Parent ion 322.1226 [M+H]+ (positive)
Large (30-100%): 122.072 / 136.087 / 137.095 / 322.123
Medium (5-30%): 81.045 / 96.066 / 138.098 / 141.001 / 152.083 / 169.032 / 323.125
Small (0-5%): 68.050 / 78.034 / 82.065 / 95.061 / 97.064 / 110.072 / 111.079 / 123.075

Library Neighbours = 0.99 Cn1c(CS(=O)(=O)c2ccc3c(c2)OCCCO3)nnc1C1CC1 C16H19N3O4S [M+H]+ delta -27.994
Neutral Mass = 321.1147
Formula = C15H19N3O3S
Groups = sulfone, benzene ring
Smiles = CCOc1ccc(S(=O)(=O)Cc2nnc(C3CC3)n2C)cc1
Instrument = Bruker timsTOF Pro 2
Collision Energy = stepped 20/40/60 eV
Ccs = 178.4
